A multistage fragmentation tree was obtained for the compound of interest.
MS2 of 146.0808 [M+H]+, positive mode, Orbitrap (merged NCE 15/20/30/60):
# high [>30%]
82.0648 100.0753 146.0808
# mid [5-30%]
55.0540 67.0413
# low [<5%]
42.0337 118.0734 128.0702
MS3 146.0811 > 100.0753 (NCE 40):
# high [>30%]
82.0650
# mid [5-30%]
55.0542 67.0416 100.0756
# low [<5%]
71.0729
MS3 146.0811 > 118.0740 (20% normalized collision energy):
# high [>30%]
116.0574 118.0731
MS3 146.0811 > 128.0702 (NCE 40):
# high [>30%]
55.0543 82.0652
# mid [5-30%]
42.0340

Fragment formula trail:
C6H12NO3+ -(CH2O2)-> C5H10NO+
C6H12NO3+ -(H2O)-> C6H10NO2+
Formula: C6H11NO3
Smiles: CC1(C(=O)O)CC(O)CN1
